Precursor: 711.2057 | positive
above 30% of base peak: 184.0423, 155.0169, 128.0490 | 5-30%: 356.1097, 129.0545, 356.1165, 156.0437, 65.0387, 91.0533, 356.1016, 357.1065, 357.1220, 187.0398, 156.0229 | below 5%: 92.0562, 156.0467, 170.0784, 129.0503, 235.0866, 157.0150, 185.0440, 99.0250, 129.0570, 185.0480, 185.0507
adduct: [2M+H]+
formula: C18H17N3O3S
fragments: 184.0423 C8H10NO2S+, 156.0467 C7H10NOS+, 91.0533 C7H7+
name: N-{[3-(methylsulfamoyl)phenyl]methyl}quinoline-2-carboxamide
smiles: CNS(=O)(=O)c1cccc(CNC(=O)c2ccc3ccccc3n2)c1
instrument: Bruker timsTOF Pro 2
collision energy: 60 eV
ccs: 239.5
